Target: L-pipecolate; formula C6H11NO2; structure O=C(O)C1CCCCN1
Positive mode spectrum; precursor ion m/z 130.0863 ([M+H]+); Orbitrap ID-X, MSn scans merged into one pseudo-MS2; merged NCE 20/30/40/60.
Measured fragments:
ms2 = {55.054: 4, 56.049: 28, 84.081: 100, 130.086: 27}
